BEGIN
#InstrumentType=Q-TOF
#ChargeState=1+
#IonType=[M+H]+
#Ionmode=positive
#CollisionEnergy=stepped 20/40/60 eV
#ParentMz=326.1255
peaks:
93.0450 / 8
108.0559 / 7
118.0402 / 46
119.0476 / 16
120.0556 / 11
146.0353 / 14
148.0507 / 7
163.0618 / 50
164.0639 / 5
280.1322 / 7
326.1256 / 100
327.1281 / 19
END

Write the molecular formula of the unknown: C16H15N5O3. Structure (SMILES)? CCC(NC(=O)c1ccc2nncn2c1)c1cccc([N+](=O)[O-])c1.
